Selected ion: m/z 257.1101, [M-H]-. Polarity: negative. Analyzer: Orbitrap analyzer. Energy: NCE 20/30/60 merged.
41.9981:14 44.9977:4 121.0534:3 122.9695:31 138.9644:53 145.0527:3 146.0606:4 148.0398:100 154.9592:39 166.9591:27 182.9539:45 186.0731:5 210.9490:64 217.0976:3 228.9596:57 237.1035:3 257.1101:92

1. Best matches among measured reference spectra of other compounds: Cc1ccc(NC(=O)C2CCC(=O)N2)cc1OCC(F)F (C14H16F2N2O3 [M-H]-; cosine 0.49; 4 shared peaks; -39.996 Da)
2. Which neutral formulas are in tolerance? C17H19Cl (-0.6 ppm), C7H17ClF2N6 (+1.0 ppm), C15H15FN2O (+2.1 ppm), C12H16F2N2O2 (-2.4 ppm), C7H19FN4O3S (+4.6 ppm); 6 CHNOPSFCl formulas within 5 ppm
3. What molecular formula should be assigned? C12H16F2N2O2
4. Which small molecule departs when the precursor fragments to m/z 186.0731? C3H5NO
5. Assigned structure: Cc1ccc(NC(=O)C(C)N)cc1OCC(F)F
